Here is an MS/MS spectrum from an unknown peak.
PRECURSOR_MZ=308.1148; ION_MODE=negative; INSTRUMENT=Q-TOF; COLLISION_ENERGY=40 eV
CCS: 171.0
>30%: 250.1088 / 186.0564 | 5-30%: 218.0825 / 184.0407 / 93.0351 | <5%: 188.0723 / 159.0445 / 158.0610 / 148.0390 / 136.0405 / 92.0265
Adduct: [M-H]-
Formula: C15H19NO6
Smiles: COC1CN(C(=O)c2cccc(OCC(=O)O)c2)CC1OC
